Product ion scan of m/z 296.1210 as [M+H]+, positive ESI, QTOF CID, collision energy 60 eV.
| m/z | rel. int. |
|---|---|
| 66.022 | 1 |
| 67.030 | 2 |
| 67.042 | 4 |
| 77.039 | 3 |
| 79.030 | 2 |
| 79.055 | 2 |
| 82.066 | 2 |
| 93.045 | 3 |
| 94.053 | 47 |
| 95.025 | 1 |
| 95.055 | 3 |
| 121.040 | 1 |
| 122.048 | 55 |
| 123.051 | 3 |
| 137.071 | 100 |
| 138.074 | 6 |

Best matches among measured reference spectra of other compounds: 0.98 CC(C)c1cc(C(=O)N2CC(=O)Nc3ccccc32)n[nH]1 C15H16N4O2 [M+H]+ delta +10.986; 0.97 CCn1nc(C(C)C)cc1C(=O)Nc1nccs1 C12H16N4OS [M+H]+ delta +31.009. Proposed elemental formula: C14H15F2N3O2. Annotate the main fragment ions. 137.071 C7H9N2O+, 122.048 C6H6N2O+, 94.053 C5H6N2+. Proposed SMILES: COc1c(F)cc(NC(=O)c2cc(C(C)C)[nH]n2)cc1F. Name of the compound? N-(3,5-difluoro-4-methoxyphenyl)-5-(propan-2-yl)-1H-pyrazole-3-carboxamide.
